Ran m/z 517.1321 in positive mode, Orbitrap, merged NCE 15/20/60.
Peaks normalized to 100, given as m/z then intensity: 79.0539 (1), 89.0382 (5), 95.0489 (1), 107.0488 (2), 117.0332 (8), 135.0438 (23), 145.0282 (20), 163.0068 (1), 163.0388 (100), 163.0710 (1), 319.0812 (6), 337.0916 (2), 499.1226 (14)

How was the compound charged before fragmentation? [M+H]+
Which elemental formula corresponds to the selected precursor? C25H25O12+
What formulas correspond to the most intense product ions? 499.1226 C25H23O11+, 163.0388 C9H7O3+, 145.0282 C9H5O2+, 135.0438 C8H7O2+, 117.0332 C8H5O+
Are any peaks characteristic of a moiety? 163.0388 = caffeoyl acylium
Formula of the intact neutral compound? C25H24O12
Sum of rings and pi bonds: 14
Biosynthetic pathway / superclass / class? Shikimates and Phenylpropanoids / Phenylpropanoids (C6-C3)
Give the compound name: Dicaffeoylquinic acid
Resolved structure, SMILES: O=C(C=Cc1ccc(O)c(O)c1)OC1CC(O)(C(=O)O)CC(OC(=O)C=Cc2ccc(O)c(O)c2)C1O
